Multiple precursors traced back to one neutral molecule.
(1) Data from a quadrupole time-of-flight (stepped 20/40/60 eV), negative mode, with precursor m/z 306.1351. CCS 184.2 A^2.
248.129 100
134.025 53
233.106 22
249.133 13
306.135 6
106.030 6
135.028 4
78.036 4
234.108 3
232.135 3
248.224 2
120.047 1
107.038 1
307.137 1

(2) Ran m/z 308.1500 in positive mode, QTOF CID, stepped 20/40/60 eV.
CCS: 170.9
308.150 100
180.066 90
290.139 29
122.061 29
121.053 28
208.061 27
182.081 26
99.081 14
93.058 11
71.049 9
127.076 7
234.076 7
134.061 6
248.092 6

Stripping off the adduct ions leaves 307.1424 from 306.1351 as [M-H]-; 307.1427 from 308.1500 as [M+H]+.
Determine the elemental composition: C16H21NO5
Major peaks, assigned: from the [M+H]+ precursor, 290.139 C16H20NO4+, 208.061 C10H10NO4+, 180.066 C9H10NO3+, 122.061 C7H8NO+, 121.053 C7H7NO+
Annotated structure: CC1OCCCC1C(=O)N(C)c1ccc(OCC(=O)O)cc1
Compound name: 2-[4-(N-methyl-2-methyloxane-3-amido)phenoxy]acetic acid
